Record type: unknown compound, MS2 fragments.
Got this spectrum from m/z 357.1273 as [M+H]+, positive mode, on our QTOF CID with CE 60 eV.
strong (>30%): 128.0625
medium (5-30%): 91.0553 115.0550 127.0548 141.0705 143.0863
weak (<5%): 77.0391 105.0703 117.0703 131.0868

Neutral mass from [M+H]+: 357.1273 - 1.0073 = 356.1200 Da.
Tolerance 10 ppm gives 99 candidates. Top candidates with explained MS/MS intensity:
C19H17F5O +0.2 ppm, 100%
C27H16O -0.3 ppm, 100%
C19H20N2O3S +1.6 ppm, 100%
C22H16F4 +3.4 ppm, 100%
Explained-intensity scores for C19H20N2O3S and C27H16O are indistinguishable; the molecular formula is C19H20N2O3S (+1.6 ppm, RDBE 11).
Peak-by-peak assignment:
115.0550 C9H7+, loss of C10H14N2O3S
91.0553 C7H7+, loss of C12H14N2O3S; benzyl/tropylium
Fragment-to-structure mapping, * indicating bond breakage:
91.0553 *Cc1ccccc1*
Our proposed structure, CC(C)Cc1ccccc1-c1nc(-c2ccc(S(C)(=O)=O)cc2)no1, matches the formula C19H20N2O3S.
Isomeric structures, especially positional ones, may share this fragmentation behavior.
